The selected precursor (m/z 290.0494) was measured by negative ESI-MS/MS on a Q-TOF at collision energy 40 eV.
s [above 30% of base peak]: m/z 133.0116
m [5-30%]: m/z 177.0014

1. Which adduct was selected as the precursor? [M-H]-
2. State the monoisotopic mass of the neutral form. 291.0565
3. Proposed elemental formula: C14H13NO4S
4. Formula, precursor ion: C14H12NO4S-
5. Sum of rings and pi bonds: 9
6. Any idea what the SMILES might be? O=C(O)C1COCCN1C(=O)c1ccc2sccc2c1
